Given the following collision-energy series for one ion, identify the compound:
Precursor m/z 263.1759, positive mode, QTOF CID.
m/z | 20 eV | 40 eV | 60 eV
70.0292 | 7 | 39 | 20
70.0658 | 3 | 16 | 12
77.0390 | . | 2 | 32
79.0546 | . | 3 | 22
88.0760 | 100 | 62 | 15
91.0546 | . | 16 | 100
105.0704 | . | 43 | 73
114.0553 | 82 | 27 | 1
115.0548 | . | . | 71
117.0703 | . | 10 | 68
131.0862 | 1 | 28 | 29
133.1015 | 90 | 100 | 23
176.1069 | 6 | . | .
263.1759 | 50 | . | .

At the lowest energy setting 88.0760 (C4H10NO+) is the base peak; at the highest, 91.0546 (C7H7+) is.
adduct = [M+H]+
fragments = 133.1015 C10H13+, 131.0862 C10H11+, 117.0703 C9H9+, 115.0548 C9H7+, 114.0553 C5H8NO2+, 105.0704 C8H9+, 91.0546 C7H7+, 88.0760 C4H10NO+
formula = C15H22N2O2
smiles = Cc1ccc(CCNC(=O)N2CCOCC2)c(C)c1
